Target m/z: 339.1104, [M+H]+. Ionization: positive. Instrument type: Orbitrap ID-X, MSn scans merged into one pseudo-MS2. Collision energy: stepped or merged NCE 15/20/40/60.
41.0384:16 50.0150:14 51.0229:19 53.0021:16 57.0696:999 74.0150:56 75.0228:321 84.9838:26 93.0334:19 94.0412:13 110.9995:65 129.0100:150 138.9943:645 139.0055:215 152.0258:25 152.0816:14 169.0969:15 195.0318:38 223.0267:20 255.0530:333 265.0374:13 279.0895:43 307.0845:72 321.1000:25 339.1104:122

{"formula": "C16H19ClN2O4", "precursor_ion": "C16H20ClN2O4+", "fragments": "307.0845 C15H16ClN2O3+, 279.0895 C14H16ClN2O2+, 255.0530 C11H12ClN2O3+, 138.9943 C7H4ClO+, 110.9995 C6H4Cl+, 75.0228 C6H3+, 74.0150 C6H2+, 57.0696 C4H9+", "smiles": "COC(=O)C1=NN(C(=O)c2cccc(Cl)c2)C(O)(C(C)(C)C)C1"}
